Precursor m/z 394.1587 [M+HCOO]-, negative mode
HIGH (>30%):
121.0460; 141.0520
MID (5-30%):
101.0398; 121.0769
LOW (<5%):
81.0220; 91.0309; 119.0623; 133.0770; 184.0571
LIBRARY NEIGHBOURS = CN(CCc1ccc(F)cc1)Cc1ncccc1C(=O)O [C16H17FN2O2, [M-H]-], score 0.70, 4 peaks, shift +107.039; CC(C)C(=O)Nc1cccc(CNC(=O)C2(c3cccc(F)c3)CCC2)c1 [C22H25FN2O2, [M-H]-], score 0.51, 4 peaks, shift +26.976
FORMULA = C18H21F2N3O2
FRAGMENTS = 141.0520 C8H7F2-; 121.0769 C7H9N2-; 121.0460 C8H6F-
SMILES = c1cc(C(C)(F)F)ccc1C(=O)NCC1CCOC1c1cnn(C)c1
NAME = rac-4-(1,1-difluoroethyl)-N-{[(2R,3S)-2-(1-methyl-1H-pyrazol-4-yl)oxolan-3-yl]methyl}benzamide
INSTRUMENT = Bruker timsTOF Pro 2
COLLISION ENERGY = 60 eV
CCS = 193.8
